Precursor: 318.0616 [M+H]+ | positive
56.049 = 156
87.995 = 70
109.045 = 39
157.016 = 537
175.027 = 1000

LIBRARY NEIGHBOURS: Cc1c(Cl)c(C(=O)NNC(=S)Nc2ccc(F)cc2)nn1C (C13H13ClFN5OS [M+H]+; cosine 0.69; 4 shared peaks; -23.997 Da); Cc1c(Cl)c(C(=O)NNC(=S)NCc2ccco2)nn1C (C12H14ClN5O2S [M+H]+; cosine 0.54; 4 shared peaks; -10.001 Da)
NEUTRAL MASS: 317.0543
CANDIDATE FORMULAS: C13H11ClF3N3O (+0.2 ppm), C7H17FN5O2PS2 (-0.7 ppm), C11H16ClN5S2 (+2.4 ppm), C9H12F4N3O3P (-2.9 ppm), C9H13F2NO9 (-4.8 ppm); 34 CHNOPSFCl formulas within 5 ppm
FORMULA: C13H11ClF3N3O
FRAGMENTS: 157.016 C6H6ClN2O+, 109.045 C7H6F+
SMILES: Cc1c(Cl)c(C(=O)Nc2ccc(C(F)(F)F)cc2)nn1C
INSTRUMENT: Orbitrap ID-X
COLLISION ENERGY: NCE 60
